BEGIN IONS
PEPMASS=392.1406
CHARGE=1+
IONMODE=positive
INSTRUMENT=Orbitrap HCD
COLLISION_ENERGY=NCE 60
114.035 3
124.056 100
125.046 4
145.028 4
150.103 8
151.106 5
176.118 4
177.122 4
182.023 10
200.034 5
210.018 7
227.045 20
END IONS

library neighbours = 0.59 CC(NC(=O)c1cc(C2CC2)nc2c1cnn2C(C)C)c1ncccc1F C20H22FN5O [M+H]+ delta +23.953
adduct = [M+H]+
candidate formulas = C13H20F2N7O3P (0.0 ppm), C16H26ClN3O4S (+0.2 ppm), C11H23F2N5O6S (-1.0 ppm), C17H19ClFN7O (+2.5 ppm); 63 CHNOPSFCl formulas within 5 ppm
formula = C17H19ClFN7O
precursor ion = C17H20ClFN7O+
fragments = 227.045 C7H8ClN6O+; 210.018 C7H5ClN5O+; 182.023 C6H5ClN5+; 145.028 C4H6ClN4+; 124.056 C7H7FN+
groups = pyridine; pyrazole; pyrimidine; aryl fluoride; aryl chloride
name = AZ-23
smiles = CC(C)Oc1cc(Nc2nc(NC(C)c3ccc(F)cn3)ncc2Cl)[nH]n1
